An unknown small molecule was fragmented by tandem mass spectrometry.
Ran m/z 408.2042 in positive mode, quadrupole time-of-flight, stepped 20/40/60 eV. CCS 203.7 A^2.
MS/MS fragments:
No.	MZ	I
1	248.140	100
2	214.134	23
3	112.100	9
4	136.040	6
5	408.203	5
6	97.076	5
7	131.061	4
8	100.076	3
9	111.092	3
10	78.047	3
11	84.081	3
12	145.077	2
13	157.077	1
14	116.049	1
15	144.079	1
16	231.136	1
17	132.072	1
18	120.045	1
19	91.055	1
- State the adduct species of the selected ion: [M+H]+
- What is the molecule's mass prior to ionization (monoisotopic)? 407.1957
- Which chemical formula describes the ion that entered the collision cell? C22H26N5O3+
- What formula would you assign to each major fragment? 248.140 C13H18N3O2+, 214.134 C13H16N3+, 136.040 C7H6NO2+, 112.100 C6H12N2+, 97.076 C5H9N2+
- If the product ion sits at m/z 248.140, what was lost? C9H8N2O
- Based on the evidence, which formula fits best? C22H25N5O3
- In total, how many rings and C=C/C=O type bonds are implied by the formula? 13
- Proposed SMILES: Cc1ccc(-c2noc(C(C)N3CCN(Cc4ccccc4[N+](=O)[O-])CC3)n2)cc1
